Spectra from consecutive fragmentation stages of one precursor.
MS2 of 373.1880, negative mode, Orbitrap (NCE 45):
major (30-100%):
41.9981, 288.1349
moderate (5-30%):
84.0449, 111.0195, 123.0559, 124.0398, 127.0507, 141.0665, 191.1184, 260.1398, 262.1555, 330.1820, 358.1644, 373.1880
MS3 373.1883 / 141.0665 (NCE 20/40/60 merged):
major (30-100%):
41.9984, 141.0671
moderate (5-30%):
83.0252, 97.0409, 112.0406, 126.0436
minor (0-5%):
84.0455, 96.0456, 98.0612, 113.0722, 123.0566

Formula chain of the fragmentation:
C19H25N4O4-, minus C13H16N2O2 gives C6H9N2O2-
Which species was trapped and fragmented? [M-H]-. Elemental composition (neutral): C19H26N4O4. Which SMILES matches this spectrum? COc1ccccc1N1CCC(NC(=O)CN2C(=O)NC(C)(C)C2=O)CC1.
